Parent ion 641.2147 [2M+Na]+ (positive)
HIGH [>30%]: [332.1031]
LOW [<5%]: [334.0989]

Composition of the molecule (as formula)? C16H20ClNO3
Which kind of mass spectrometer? Bruker timsTOF Pro 2
Energy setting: 60 eV
CCS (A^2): 245.7
